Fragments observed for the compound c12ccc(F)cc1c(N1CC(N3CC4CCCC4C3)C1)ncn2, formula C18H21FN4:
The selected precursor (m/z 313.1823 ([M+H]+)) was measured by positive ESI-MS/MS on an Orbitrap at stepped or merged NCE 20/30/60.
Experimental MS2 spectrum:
44.0495(24) 56.0495(54) 58.0651(43) 81.0698(76) 95.0855(43) 124.1120(334) 136.1121(44) 138.1277(29) 147.0353(61) 149.0510(71) 150.1277(168) 165.1387(41) 176.0620(437) 190.0776(39) 202.0775(197) 204.0933(107) 271.1483(52) 313.1826(1000)
